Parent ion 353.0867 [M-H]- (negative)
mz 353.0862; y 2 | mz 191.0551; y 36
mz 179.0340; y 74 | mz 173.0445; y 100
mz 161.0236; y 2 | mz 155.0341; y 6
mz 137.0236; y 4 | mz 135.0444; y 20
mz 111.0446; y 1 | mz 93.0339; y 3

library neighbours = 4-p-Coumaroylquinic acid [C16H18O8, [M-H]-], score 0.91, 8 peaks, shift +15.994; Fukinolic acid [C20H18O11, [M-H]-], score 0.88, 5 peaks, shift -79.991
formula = C16H18O9
precursor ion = C16H17O9-
fragments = 191.0551 C7H11O6-; 179.0340 C9H7O4-; 173.0445 C7H9O5-
neutral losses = C9H6O3 (a caffeoyl unit) to 191.0551
rdbe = 8
class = Alcohols and polyols
np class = Shikimates and Phenylpropanoids; Phenylpropanoids (C6-C3)
groups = carboxylic acid, ester, phenol, alcohol, benzene ring
smiles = C1(O)CC(O)(C(=O)O)CC(O)C1OC(=O)C=Cc1ccc(O)c(O)c1
name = Cryptochlorogenic acid
instrument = Orbitrap ID-X
collision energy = NCE 30%
